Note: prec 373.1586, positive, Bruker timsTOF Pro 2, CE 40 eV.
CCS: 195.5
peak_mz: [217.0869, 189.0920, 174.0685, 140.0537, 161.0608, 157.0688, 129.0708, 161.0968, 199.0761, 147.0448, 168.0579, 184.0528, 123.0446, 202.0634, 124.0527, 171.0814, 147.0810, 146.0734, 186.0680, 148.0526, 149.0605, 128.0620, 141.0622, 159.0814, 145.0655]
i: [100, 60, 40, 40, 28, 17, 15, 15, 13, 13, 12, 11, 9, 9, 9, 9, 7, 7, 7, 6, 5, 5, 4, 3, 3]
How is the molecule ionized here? [M+H]+. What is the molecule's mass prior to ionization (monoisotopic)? 372.1508. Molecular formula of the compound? C20H24N2O3S. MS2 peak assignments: 217.0869 C13H13O3+, 189.0920 C12H13O2+, 174.0685 C11H10O2+. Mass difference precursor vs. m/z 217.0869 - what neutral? C7H12N2S. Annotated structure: N(Cc1nc(C(C)C)cs1)C(=O)C1CC12CCOc1ccc(OC)cc12.
